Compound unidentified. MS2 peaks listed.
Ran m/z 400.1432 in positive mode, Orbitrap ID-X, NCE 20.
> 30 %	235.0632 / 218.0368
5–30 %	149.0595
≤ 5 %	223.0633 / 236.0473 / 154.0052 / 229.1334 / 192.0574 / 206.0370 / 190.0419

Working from [M+H]+: M = 400.1432 - 1.0073 = 399.1359 Da.
Formula: C21H22ClN3O3, +2.4 ppm, RDBE 12 (one of 68 candidates at 5 ppm).
Going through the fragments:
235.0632 C12H12ClN2O+, loss of C9H11NO2
223.0633 C11H12ClN2O+, loss of C10H11NO2
218.0368 C12H9ClNO+, loss of C9H14N2O2
149.0595 C9H9O2+, loss of C12H14ClN3O
Substructures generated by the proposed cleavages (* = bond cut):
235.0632 *CCC1(CC*)NC(=O)c2cccc(Cl)c2N1
149.0595 *C(=O)c1ccc(OCC)cc1
Identity: 8'-CHLORO-1-(4-ETHOXYBENZOYL)-3',4'-DIHYDRO-1'H-SPIRO[PIPERIDINE-4,2'-QUINAZOLIN]-4'-ONE, C21H22ClN3O3, structure CCOc1ccc(C(=O)N2CCC3(CC2)NC(=O)c2cccc(Cl)c2N3)cc1.
